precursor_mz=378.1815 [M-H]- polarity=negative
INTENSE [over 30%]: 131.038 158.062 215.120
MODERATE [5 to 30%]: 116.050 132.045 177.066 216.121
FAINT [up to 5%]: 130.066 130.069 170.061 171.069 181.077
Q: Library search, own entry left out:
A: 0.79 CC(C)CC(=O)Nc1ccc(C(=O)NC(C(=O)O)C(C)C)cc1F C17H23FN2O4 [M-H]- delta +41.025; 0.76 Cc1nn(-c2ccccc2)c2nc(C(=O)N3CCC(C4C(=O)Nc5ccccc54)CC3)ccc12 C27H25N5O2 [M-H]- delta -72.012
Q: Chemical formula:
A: C22H25N3O3
Q: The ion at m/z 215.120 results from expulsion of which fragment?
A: C9H9NO2
Q: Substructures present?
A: amide; lactam; benzene ring; pyridine; piperidine
Q: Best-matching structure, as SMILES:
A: c1ccc2c(c1)NC(=O)C2C1CCN(C(=O)c2ccc(C)nc2OCC)CC1
Q: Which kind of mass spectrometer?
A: Bruker timsTOF Pro 2
Q: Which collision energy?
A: 60 eV
Q: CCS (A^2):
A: 198.7
